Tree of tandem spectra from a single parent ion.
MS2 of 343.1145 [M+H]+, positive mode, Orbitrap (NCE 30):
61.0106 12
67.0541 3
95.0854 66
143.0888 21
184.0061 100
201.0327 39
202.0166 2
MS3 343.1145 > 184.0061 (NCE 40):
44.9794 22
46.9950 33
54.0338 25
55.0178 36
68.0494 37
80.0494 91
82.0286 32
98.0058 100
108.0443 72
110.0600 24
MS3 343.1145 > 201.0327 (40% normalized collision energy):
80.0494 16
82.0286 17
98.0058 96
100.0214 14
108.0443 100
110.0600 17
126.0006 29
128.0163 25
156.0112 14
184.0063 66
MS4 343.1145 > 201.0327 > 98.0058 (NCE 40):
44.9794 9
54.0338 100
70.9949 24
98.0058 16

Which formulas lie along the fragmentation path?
C15H23N2O3S2+ -(C8H17NS)-> C7H6NO3S+
C15H23N2O3S2+ -(C8H14S)-> C7H9N2O3S+ -(C3H5NO3)-> C4H4NS+
formula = C15H22N2O3S2
smiles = C(=O)(NC1CCC(CSC)CC1)c1ncccc1S(C)(=O)=O
